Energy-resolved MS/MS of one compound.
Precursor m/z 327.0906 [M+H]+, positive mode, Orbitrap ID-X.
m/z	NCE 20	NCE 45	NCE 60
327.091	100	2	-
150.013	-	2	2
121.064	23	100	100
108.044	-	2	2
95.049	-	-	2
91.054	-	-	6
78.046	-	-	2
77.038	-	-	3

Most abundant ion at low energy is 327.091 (C16H15N4O2S+); at high energy it is 121.064 (C8H9O+).
Fragments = 121.064 C8H9O+
Formula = C16H14N4O2S
Smiles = c1cc(OC)ccc1Cc1nn2c(-c3ccoc3C)nnc2s1
